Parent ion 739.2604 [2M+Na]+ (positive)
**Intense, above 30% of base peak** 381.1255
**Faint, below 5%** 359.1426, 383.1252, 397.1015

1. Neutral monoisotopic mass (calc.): 358.1351
2. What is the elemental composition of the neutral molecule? C19H22N2O3S
3. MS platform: Bruker timsTOF Pro 2
4. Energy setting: 20 eV
5. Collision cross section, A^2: 253.4
